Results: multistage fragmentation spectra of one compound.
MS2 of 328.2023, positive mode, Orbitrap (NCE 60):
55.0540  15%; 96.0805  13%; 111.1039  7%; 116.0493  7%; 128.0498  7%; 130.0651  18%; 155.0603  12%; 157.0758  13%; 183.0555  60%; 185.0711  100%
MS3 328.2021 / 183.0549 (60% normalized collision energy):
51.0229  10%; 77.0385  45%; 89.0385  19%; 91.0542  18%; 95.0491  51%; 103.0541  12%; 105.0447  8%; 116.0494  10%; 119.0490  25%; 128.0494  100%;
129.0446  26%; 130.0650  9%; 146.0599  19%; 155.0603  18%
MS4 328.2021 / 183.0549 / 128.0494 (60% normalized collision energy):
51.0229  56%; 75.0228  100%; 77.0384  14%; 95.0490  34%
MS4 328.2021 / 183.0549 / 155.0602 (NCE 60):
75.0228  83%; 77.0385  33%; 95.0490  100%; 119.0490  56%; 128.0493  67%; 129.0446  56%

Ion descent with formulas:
C19H26N3O2+, minus C8H19NO gives C11H7N2O+, minus C2HNO gives C9H6N+
C19H26N3O2+, minus C8H19NO gives C11H7N2O+, minus CO gives C10H7N2+
adduct: [M+H]+
formula: C19H25N3O2
smiles: COCc1c(C(=O)N2CC(C)CC(C)C2)cnn1-c1ccccc1
